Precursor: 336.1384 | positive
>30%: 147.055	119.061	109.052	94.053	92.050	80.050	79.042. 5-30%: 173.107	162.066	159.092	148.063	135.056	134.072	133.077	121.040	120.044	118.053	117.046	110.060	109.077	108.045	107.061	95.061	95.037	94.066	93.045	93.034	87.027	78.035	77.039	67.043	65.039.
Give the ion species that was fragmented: [M+H]+. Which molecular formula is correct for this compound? C16H21N3O3S. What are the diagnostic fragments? 77.039 = phenyl. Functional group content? benzene ring. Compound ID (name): 1-[(3-{[5-(propan-2-yl)-1,2,4-oxadiazol-3-yl]methoxy}phenyl)imino]-1lambda6-thiolan-1-one. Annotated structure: CC(C)c1nc(COc2cccc(N=S3(=O)CCCC3)c2)no1. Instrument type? Bruker timsTOF Pro 2. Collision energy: 60 eV. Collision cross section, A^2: 178.8.
